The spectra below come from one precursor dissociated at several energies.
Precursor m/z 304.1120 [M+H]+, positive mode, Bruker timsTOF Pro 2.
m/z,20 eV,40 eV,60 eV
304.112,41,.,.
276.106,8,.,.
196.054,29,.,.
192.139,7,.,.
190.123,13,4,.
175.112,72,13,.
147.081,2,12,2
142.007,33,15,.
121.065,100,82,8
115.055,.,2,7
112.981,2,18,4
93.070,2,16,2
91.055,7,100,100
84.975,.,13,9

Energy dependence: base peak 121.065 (C8H9O+) at low CE -> 91.055 (C7H7+) at high CE.
FRAGMENTS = 196.054 C8H10N3OS+, 190.123 C12H16NO+, 175.112 C12H15O+, 147.081 C10H11O+, 142.007 C4H4N3OS+, 121.065 C8H9O+, 112.981 C3HN2OS+, 93.070 C7H9+
FORMULA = C15H17N3O2S
SMILES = c1(CC2CCCN2C(=O)c2csnn2)ccccc1OC
